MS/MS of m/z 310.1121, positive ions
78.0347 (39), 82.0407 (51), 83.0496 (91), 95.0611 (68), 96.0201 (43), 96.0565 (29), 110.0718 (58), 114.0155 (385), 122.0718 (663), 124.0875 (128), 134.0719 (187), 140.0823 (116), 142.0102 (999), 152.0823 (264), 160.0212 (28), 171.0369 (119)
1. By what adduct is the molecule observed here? [M+H]+
2. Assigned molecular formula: C13H13F2N5O2
3. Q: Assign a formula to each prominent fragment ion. 142.0102 C6H2F2NO+; 122.0718 C6H8N3+; 114.0155 C5H2F2N+
4. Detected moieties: amide; pyridine; aryl fluoride
5. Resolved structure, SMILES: O=C(NCC1CCOC1c1ncn[nH]1)c1ncc(F)cc1F
6. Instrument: Bruker timsTOF Pro 2
7. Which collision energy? 40 eV
8. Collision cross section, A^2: 166.5
